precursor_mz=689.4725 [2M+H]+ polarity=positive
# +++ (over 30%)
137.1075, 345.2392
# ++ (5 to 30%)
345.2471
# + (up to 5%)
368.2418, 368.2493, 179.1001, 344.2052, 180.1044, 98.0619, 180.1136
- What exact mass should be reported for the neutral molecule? 344.2325
- Which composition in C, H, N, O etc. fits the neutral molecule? C18H28N6O
- Structure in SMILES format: CN1C(=O)CC(CNCc2c[nH]nc2C(C)(C)C)C1c1cnn(C)c1
- MS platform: Bruker timsTOF Pro 2
- CE: stepped 20/40/60 eV
- Collision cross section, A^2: 274.9
